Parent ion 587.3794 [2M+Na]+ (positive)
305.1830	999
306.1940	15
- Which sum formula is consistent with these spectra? C15H26N2O3
- MS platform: Bruker timsTOF Pro 2
- Collision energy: 40 eV
- CCS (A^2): 241.0
